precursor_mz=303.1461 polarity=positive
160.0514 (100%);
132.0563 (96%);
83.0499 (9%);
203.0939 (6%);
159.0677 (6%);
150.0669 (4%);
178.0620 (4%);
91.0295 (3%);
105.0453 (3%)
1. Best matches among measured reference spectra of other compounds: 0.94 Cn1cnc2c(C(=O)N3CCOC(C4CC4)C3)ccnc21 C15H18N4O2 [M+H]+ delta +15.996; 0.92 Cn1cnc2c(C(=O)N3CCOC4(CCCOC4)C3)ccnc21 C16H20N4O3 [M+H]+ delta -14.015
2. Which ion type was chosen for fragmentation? [M+H]+
3. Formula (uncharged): C15H18N4O3
4. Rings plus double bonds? 9
5. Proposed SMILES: Cn1cnc2c(C(=O)N3CCOC4(CCOC4)C3)ccnc21
6. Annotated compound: 9-{3-methyl-3H-imidazo[4,5-b]pyridine-7-carbonyl}-2,6-dioxa-9-azaspiro[4.5]decane
7. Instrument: Bruker timsTOF Pro 2
8. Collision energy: 40 eV
9. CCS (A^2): 168.2
